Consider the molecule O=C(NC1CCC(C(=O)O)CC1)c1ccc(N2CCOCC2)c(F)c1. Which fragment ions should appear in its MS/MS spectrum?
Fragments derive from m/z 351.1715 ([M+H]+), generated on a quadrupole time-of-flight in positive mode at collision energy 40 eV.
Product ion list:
	Ion at 81.0698, int. 33 (C6H9+)
	Ion at 136.0552, int. 5 (C8H7FN+)
	Ion at 138.0720, int. 36 (C8H9FN+)
	Ion at 164.0512, int. 63 (C9H7FNO+)
	Ion at 181.0774, int. 10 (C9H10FN2O+)
	Ion at 182.0947, int. 7
	Ion at 182.1007, int. 10
	Ion at 208.0770, int. 100 (C11H11FNO2+)
	Ion at 225.0993, int. 8
	Ion at 225.1065, int. 10
	Ion at 307.1444, int. 26 (C16H20FN2O3+)
	Ion at 351.1697, int. 26 (C18H24FN2O4+)
